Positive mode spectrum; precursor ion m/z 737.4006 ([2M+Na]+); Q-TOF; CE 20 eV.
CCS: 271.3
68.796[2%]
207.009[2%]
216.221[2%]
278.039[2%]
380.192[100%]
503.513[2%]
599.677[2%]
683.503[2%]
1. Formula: C20H27N3O3
2. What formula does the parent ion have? C40H54N6NaO6+
3. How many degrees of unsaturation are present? 9
